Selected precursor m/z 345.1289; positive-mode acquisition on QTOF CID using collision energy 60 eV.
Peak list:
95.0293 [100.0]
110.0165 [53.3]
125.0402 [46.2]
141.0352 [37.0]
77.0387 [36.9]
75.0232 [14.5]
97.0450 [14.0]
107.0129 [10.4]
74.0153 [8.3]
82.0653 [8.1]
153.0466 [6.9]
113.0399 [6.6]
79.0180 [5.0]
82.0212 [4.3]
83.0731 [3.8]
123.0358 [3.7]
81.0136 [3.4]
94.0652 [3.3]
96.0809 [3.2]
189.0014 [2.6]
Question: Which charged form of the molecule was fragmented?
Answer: [M+H]+
Question: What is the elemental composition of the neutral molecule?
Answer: C15H21FN2O4S
Question: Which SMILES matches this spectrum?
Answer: COc1ccc(S(=O)(=O)N2CCCC(CC(N)=O)CC2)cc1F
